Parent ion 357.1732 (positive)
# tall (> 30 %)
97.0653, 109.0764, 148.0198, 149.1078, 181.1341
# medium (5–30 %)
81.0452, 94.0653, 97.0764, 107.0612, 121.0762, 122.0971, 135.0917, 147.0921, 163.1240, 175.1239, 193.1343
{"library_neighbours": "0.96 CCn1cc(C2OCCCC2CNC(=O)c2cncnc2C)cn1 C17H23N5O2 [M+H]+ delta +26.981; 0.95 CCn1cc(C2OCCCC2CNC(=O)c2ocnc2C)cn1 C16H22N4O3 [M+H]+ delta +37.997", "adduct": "[M+H]+", "formula": "C19H21FN4O2", "fragments": "181.1341 C10H17N2O+; 149.1078 C9H13N2+; 148.0198 C8H3FNO+; 109.0764 C6H9N2+; 97.0653 C6H9O+", "groups": "amide; nitrile; benzene ring; pyrazole; aryl fluoride", "smiles": "c1(C2OCCCC2CNC(=O)c2ccc(F)c(C#N)c2)cnn(CC)c1", "name": "3-cyano-N-{[(2R,3S)-2-(1-ethyl-1H-pyrazol-4-yl)oxan-3-yl]methyl}-4-fluorobenzamide", "instrument": "Bruker timsTOF Pro 2", "collision_energy": "40 eV", "ccs": "194.2"}
